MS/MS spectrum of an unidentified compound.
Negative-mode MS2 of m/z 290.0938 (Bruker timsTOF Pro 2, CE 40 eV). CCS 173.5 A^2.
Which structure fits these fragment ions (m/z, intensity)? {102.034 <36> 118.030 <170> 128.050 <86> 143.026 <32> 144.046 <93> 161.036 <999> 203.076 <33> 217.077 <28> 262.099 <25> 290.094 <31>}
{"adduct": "[M-H]-", "formula": "C17H13N3O2", "smiles": "NC(=O)c1cccc(NC(=O)c2nccc3ccccc23)c1"}
